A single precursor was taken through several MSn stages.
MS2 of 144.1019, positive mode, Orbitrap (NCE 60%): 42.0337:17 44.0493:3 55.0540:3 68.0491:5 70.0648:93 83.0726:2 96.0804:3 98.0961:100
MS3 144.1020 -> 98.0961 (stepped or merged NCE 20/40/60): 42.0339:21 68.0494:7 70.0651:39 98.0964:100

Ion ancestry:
C7H14NO2+ -(CH2O2)-> C6H12N+
{"adduct": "[M+H]+", "formula": "C7H13NO2", "class": "Organic acids and derivatives > Carboxylic acids and derivatives", "name": "1-Methylpiperidine-2-carboxylic acid", "smiles": "CN1CCCCC1C(=O)O"}
